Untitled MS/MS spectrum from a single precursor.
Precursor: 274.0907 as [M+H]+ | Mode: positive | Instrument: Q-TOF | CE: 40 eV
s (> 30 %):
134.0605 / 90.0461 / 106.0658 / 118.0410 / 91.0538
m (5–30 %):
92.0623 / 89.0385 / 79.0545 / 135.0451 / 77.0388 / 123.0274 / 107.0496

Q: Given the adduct [M+H]+, what is the neutral mass? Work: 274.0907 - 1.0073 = 273.0834 Da.
Taking C15H15NO2S from the 28 candidates at 10 ppm (+3.9 ppm error, RDBE 9).
Fragment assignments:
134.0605 C8H8NO+, loss of C7H8OS
118.0410 C8H6O+, loss of C7H10NOS
106.0658 C7H8N+, loss of C8H8O2S
92.0623 C7H8+, loss of C8H8NO2S
91.0538 C7H7+, loss of C8H9NO2S; benzyl/tropylium
90.0461 C7H6+, loss of C8H10NO2S
89.0385 C7H5+, loss of C8H11NO2S
The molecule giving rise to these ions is c1(SCc2cccc(C(N)=O)c2)cccc(OC)c1 (C15H15NO2S).
